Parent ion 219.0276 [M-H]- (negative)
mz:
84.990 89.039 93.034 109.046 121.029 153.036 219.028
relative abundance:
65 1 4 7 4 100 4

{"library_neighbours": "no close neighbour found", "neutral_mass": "220.0347", "formula": "C9H7F3O3", "fragments": "153.036 C8H6FO2-, 121.029 C7H5O2-, 93.034 C6H5O-, 84.990 CF3O-", "name": "4-[(TRIFLUOROMETHOXY)METHYL]BENZOIC ACID", "smiles": "O=C(O)c1ccc(COC(F)(F)F)cc1", "instrument": "Orbitrap ID-X", "collision_energy": "20% (normalized)"}
